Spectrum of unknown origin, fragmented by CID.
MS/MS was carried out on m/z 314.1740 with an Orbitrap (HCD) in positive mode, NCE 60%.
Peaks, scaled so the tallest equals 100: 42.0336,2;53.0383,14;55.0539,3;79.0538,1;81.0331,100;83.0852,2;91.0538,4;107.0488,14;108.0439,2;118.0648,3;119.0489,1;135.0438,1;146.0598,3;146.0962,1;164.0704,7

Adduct [M+H]+ -> M = 314.1740 - 1.0073 = 313.1667 Da
Only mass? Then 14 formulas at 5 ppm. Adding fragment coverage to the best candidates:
C13H24N5O2P -0.1 ppm, 100%
C12H20FN7O2 +1.5 ppm, 100%
C19H23NO3 -3.4 ppm, 100%
Equal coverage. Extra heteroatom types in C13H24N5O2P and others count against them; C19H23NO3 stands (-3.4 ppm, RDBE 9).
Top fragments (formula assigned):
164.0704 C9H10NO2+, loss of C10H14O
107.0488 C7H7O+, loss of C12H17NO2
91.0538 C7H7+, loss of C12H17NO3; benzyl/tropylium
81.0331 C5H5O+, loss of C14H19NO2
55.0539 C4H7+, loss of C15H17NO3
53.0383 C4H5+, loss of C15H19NO3
Candidate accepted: O=C(COc1ccc(C2CCCCC2)cc1)NCc1ccco1, C19H23NO3.
